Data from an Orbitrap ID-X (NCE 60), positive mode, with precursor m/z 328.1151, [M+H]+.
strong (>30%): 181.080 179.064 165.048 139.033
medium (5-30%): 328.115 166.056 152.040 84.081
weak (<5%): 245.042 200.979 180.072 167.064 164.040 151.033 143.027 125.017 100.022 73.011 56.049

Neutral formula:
C14H21N3O2S2
Structure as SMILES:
Cc1cn2c(S(=O)(=O)N3CCCCC3)c(C(C)C)nc2s1
Annotated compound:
1-{[2-METHYL-6-(PROPAN-2-YL)IMIDAZO[2,1-B][1,3]THIAZOL-5-YL]SULFONYL}PIPERIDINE
